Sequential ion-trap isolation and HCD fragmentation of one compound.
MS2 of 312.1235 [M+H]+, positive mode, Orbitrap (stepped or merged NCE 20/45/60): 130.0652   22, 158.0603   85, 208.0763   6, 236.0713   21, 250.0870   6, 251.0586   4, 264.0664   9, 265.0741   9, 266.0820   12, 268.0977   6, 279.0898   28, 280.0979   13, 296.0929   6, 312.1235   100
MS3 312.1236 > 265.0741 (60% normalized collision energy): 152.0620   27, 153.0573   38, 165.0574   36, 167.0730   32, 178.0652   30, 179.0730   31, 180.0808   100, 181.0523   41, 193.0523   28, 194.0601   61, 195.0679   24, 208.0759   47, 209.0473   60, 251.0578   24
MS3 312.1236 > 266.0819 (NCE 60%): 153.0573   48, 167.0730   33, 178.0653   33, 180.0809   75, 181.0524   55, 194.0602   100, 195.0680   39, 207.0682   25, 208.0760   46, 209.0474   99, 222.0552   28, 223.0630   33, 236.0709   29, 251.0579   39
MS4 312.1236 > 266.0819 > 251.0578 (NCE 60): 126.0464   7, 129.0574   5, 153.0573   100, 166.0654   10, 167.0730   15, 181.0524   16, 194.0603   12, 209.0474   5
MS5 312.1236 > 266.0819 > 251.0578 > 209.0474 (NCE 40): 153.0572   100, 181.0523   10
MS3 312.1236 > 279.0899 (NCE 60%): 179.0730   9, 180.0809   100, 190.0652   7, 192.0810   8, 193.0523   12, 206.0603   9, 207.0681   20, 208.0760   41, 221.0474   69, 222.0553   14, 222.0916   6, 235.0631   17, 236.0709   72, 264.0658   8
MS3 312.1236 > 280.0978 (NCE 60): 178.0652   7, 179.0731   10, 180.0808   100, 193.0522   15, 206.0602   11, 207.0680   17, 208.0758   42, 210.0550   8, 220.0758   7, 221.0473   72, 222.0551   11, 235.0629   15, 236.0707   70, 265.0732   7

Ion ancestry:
C18H18NO4+ -(C2H7O)-> C16H11NO3+
C18H18NO4+ -(C2H6O)-> C16H12NO3+ -(CH3)-> C15H9NO3+ -(C2H2O)-> C13H7NO2+
C18H18NO4+ -(CH5O)-> C17H13NO3+
C18H18NO4+ -(CH4O)-> C17H14NO3+
Formula: C18H17NO4
Class: Organoheterocyclic compounds > Indoles and derivatives > Indolines
Smiles: COc1cc(OC)c(C=C2C(=O)Nc3ccccc32)c(OC)c1
